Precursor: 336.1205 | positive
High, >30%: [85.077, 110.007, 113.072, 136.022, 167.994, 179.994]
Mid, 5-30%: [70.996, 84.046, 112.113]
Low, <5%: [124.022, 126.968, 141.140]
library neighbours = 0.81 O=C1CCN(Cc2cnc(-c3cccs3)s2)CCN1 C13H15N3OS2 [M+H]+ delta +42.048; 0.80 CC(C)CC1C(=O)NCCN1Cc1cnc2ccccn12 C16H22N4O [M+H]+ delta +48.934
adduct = [M+H]+
neutral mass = 335.1126
candidate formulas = C16H21N3OS2 (+1.8 ppm), C13H17ClF3N5 (+2.3 ppm), C8H20ClF2N7OS (+7.6 ppm); 66 CHNOPSFCl formulas within 10 ppm
formula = C16H21N3OS2
fragments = 179.994 C8H6NS2+, 167.994 C7H6NS2+, 124.022 C6H6NS+, 113.072 C5H9N2O+, 112.113 C7H14N+, 110.007 C5H4NS+, 85.077 C4H9N2+, 84.046 C4H6NO+
smiles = C(C(C)C)C1C(=O)NCCN1Cc1cnc(-c2cccs2)s1
instrument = Bruker timsTOF Pro 2
collision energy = 60 eV
ccs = 182.6
